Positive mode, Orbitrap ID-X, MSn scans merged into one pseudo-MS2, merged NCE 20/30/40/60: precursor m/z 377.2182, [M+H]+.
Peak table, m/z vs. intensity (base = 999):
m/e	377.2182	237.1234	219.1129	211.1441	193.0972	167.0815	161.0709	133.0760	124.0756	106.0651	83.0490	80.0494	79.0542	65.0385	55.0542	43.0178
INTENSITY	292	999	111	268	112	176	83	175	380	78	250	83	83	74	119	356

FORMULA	C19H28N4O4
SMILES	COCCn1nc2c(c1C(=O)NCCc1nc(C)oc1C)CC(C)OC2C
